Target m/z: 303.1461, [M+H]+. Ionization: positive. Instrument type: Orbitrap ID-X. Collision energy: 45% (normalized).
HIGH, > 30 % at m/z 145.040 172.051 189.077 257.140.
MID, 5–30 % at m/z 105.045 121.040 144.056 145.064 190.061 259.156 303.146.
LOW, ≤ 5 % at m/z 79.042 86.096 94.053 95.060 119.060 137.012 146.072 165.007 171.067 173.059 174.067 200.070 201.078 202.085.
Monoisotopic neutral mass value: 302.1379
Formula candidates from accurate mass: C8H24ClN6O2P (+0.4 ppm), C15H18N4O3 (+3.1 ppm), C13H20F2N4S (+3.8 ppm), C9H20F2N4O5 (-4.5 ppm), C15H26O2S2 (+4.6 ppm); 14 CHNOPSFCl formulas within 5 ppm
Formula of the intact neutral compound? C15H18N4O3
Indicative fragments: 86.096 = leucine/isoleucine immonium
Calc. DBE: 9
SMILES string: CCC(C)C(NC(=O)c1cnn(-c2cccnc2)c1)C(=O)O
